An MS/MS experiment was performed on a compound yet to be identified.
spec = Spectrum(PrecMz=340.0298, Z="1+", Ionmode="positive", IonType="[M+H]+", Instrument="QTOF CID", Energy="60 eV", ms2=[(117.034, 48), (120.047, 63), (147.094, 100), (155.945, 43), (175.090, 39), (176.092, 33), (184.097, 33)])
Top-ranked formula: C13H14BrN3O3. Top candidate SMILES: c1(C2(OCC)CCOC2)nnc(-c2ccncc2Br)o1.
